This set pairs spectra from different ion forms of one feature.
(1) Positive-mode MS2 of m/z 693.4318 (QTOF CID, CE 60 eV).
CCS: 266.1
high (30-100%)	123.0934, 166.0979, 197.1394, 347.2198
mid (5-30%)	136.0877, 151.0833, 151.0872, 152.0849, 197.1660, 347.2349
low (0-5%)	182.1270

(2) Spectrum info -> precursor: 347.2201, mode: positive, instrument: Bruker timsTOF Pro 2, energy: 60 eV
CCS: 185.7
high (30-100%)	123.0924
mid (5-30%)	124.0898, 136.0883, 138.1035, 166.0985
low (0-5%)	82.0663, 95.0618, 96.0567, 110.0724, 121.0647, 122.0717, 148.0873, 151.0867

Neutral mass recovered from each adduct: 346.2123 from 693.4318 as [2M+H]+; 346.2128 from 347.2201 as [M+H]+.
From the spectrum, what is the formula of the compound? C17H26N6O2
Can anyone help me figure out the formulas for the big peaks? from the [M+H]+ precursor, 166.0985 C8H12N3O+, 138.1035 C7H12N3+, 136.0883 C7H10N3+, 123.0924 C7H11N2+, 122.0717 C6H8N3+
Give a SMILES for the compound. Cc1n[nH]c(C2CCOC2CN(C)C(=O)Cc2c(C)nn(C)c2C)n1
